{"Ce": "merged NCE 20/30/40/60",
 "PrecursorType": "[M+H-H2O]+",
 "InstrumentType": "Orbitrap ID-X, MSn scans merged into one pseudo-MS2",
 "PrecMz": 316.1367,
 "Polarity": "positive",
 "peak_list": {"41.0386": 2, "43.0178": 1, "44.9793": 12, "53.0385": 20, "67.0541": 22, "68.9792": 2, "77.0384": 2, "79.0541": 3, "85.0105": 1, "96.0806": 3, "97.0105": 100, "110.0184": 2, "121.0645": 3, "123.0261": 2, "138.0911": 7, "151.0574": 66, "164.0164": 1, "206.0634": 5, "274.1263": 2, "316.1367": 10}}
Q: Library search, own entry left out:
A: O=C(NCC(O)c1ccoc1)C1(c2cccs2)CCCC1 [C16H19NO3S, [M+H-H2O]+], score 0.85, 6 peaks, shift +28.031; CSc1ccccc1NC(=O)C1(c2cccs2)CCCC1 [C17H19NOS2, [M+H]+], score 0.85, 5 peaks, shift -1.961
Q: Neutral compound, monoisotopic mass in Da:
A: 333.1399
Q: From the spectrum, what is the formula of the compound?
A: C18H23NO3S
Q: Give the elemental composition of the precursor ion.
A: C18H22NO2S+
Q: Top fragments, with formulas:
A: 151.0574 C9H11S+; 138.0911 C8H12NO+; 97.0105 C5H5S+; 67.0541 C5H7+; 53.0385 C4H5+
Q: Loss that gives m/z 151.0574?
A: C9H11NO2
Q: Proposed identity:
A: N-(2-(2,5-dimethylfuran-3-yl)-2-hydroxyethyl)-1-(thiophen-2-yl)cyclopentane-1-carboxamide
Q: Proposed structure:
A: c1c(C)oc(C)c1C(O)CNC(=O)C1(c2cccs2)CCCC1
